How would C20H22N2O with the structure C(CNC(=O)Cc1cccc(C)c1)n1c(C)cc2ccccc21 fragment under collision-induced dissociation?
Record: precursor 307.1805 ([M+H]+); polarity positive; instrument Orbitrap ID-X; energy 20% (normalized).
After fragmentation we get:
mz: [132.0806, 175.1230, 176.1070, 307.1808]
rel: [6, 5, 100, 26]
ion: ["C9H10N+", "C11H15N2+", "C11H14NO+", "C20H23N2O+"]
